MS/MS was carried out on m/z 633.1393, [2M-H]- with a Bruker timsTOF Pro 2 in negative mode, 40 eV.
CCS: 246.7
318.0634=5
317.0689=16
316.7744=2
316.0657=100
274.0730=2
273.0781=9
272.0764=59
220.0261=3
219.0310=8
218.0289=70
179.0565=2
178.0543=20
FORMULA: C13H16FNO5S
FRAGMENTS: 316.0657 C13H15FNO5S-, 272.0764 C12H15FNO3S-, 218.0289 C8H9FNO3S-, 178.0543 C6H12NO3S-
SMILES: c1(F)cc(C(=O)O)cc(S(=O)(=O)NCCOC2CCC2)c1
